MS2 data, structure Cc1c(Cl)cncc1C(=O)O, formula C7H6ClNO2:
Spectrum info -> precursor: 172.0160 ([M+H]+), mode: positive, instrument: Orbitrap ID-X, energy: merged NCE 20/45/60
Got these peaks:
strong (>30%): 91.0414 [C6H5N+] 126.0104 [C6H5ClN+] 172.0160 [C7H7ClNO2+]
medium (5-30%): 65.0383 98.9994 128.0261 [C6H7ClN+] 144.0211 [C6H7ClNO+] 154.0054 [C7H5ClNO+]
